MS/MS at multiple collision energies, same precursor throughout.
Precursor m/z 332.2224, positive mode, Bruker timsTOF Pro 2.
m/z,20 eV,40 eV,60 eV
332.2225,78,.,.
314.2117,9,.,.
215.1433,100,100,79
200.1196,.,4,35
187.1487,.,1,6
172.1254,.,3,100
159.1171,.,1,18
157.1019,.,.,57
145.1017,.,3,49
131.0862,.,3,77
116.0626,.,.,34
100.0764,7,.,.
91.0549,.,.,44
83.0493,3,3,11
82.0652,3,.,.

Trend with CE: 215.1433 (C15H19O+) dominant early, 172.1254 (C13H16+) dominant late.
ADDUCT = [M+H]+
FRAGMENTS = 215.1433 C15H19O+, 200.1196 C14H16O+, 172.1254 C13H16+, 159.1171 C12H15+, 157.1019 C12H13+, 145.1017 C11H13+, 131.0862 C10H11+, 116.0626 C9H8+
FORMULA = C20H29NO3
SMILES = CC1(C)CCC(C)(C)c2cc(C(=O)NCC3(O)CCOC3)ccc21
